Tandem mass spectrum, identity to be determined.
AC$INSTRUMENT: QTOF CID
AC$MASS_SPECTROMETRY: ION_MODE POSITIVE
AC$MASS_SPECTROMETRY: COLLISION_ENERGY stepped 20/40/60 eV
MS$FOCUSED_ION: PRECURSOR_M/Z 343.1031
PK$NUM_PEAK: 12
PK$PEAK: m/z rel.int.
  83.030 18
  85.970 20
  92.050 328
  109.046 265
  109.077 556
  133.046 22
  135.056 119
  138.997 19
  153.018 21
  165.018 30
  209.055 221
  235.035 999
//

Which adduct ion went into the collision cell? [M+H]+
Molecular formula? C17H15FN4OS
Predicted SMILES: O=C(NCc1ccccn1)Nc1ncc(Cc2cccc(F)c2)s1
Name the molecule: 3-{5-[(3-fluorophenyl)methyl]-1,3-thiazol-2-yl}-1-[(pyridin-2-yl)methyl]urea
